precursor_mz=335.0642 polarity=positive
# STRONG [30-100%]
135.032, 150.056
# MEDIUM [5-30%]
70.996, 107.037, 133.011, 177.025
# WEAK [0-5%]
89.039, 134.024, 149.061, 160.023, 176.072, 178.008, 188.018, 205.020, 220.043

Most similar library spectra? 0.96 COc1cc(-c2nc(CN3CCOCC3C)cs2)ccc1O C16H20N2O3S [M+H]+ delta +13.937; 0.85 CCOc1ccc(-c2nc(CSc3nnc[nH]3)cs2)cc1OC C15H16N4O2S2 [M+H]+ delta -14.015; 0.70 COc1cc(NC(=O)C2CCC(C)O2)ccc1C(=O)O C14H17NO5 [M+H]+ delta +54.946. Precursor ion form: [M+H]+. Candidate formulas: C12H21Cl2FO3S (-1.0 ppm), C14H14N4O2S2 (+3.3 ppm), C14H14F3O4P (-3.8 ppm), C11H18ClF2O5P (+6.2 ppm); 113 CHNOPSFCl formulas within 10 ppm. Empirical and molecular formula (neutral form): C14H14N4O2S2. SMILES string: COc1cc(-c2nc(CSc3nncn3C)cs2)ccc1O. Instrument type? Bruker timsTOF Pro 2. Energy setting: 60 eV. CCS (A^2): 171.9.
